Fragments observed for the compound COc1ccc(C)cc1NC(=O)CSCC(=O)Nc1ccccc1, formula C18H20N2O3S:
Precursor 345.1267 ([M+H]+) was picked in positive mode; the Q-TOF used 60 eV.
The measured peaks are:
• 150.0916 : 0.14
• 135.0680 : 0.28
• 134.0604 : 0.23
• 123.0682 : 0.10
• 122.0606 : 0.06
• 121.0653 : 0.02
• 106.0656 : 1.00
• 94.0657 : 0.04
• 91.0547 : 0.03
• 79.0547 : 0.06
• 77.0389 : 0.11
Ion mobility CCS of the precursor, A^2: 188.6
